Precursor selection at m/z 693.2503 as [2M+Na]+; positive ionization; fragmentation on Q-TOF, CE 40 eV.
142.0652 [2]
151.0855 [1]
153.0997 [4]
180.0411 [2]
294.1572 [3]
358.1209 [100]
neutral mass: 335.1304
formula: C16H21N3O3S
smiles: CC(C)CN(CC(N)=O)S(=O)(=O)Cc1cccc2cccnc12
